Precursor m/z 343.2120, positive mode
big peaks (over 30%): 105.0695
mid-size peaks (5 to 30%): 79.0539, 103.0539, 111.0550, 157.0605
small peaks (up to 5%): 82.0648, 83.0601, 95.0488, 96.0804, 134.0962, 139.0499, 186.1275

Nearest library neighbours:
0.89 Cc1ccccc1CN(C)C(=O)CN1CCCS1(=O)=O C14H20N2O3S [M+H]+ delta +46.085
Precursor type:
[M+H]+
Which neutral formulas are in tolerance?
C16H30ClF3N2 (-0.7 ppm), C16H32F2O3S (+2.0 ppm), C19H26N4O2 (-2.5 ppm), C17H25F3N4 (+4.7 ppm); 18 CHNOPSFCl formulas within 5 ppm
Formula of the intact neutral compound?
C19H26N4O2
Deduce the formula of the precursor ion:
C19H27N4O2+
Fragment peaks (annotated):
139.0499 C6H7N2O2+; 111.0550 C5H7N2O+; 105.0695 C8H9+; 103.0539 C8H7+; 95.0488 C6H7O+; 79.0539 C6H7+
Which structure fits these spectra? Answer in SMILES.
CN1N=C(C(=O)NCC2CCN(CCc3ccccc3)C2)CCC1=O
Instrument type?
Orbitrap ID-X
Energy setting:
NCE 60%
